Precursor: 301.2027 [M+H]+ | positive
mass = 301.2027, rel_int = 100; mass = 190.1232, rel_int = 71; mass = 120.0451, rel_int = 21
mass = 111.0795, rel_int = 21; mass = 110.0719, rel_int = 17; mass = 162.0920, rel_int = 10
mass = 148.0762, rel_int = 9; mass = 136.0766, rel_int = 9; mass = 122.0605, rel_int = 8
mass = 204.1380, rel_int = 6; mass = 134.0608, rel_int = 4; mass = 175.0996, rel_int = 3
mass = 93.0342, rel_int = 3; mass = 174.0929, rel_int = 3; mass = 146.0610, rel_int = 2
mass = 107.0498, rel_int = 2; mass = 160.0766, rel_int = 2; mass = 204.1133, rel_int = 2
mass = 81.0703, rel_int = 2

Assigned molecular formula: C17H24N4O
Which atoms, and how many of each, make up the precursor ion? C17H25N4O+
What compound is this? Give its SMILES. Cn1c(C)nnc1COc1ccccc1N1CCCC(C)C1
MS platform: Bruker timsTOF Pro 2
Which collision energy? 20/40/60 eV combined
Collision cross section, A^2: 170.3
